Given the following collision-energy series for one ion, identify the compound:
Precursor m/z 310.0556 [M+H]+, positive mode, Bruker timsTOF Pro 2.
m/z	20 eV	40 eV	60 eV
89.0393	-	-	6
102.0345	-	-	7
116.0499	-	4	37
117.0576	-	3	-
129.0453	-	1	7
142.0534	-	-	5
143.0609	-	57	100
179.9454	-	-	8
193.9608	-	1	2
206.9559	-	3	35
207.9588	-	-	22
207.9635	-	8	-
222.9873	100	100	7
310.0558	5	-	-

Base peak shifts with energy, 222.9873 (C9H8BrN2+) first, then 143.0609 (C9H7N2+) at the top of the ramp.
Major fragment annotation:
222.9873 C9H8BrN2+; 206.9559 C8H4BrN2+; 143.0609 C9H7N2+; 116.0499 C8H6N+
Suggest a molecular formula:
C13H16BrN3O
What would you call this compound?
2-[(2-bromo-4-cyanophenyl)(methyl)amino]-N-(propan-2-yl)acetamide
Q: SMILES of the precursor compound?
CC(C)NC(=O)CN(C)c1ccc(C#N)cc1Br
